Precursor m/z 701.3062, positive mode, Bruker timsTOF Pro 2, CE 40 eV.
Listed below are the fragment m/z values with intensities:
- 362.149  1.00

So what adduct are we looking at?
[2M+Na]+
Top-ranked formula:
C19H21N3O3
Annotated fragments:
362.149 C19H21N3NaO3+
